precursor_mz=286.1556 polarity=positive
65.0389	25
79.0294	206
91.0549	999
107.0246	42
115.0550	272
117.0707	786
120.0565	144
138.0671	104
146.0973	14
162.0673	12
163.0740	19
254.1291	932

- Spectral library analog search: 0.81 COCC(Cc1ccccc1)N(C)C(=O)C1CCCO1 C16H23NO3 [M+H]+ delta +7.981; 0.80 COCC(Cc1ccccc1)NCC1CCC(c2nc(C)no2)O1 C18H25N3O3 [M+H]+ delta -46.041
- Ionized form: [M+H]+
- Give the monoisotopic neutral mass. 285.1477
- Formulas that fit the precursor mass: C8H21ClFN7O (+1.1 ppm), C11H22F3N3S (-1.2 ppm), C7H21FN7O2P (+1.7 ppm), C16H19N3O2 (+2.1 ppm), C12H25ClFNO3 (-8.3 ppm); 21 CHNOPSFCl formulas within 10 ppm
- Chemical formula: C16H19N3O2
- What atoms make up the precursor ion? C16H20N3O2+
- Fragment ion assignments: 254.1291 C15H16N3O+, 117.0707 C9H9+, 91.0549 C7H7+
- Which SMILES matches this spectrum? COCC(Cc1ccccc1)N(C)C(=O)c1cnccn1
- MS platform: Bruker timsTOF Pro 2
- Collision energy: 20/40/60 eV combined
- CCS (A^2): 162.3
